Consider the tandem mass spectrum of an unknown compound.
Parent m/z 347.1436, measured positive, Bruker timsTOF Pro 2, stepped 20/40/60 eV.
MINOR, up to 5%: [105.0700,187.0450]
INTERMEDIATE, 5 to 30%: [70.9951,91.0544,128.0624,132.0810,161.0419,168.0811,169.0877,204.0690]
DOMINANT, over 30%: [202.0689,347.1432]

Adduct [M+H]+ -> M = 347.1436 - 1.0073 = 346.1363 Da
Of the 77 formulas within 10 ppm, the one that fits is C18H22N2O3S (+3.5 ppm, RDBE 9).
Observed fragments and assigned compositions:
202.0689 C12H12NS+, loss of C6H11NO3
187.0450 C11H9NS+, loss of C7H14NO3
105.0700 C8H9+, loss of C10H14N2O3S
91.0544 C7H7+, loss of C11H16N2O3S; benzyl/tropylium
Substructure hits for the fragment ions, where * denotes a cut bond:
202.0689 *Cc1csc(CCc2ccccc2)n1
187.0450 *c1csc(CCc2ccccc2)n1
105.0700 *CCc1ccccc1
91.0544 *Cc1ccccc1
Identity: methyl 4-{[2-(2-phenylethyl)-1,3-thiazol-4-yl]methyl}morpholine-2-carboxylate, C18H22N2O3S, structure COC(=O)C1CN(Cc2csc(CCc3ccccc3)n2)CCO1.
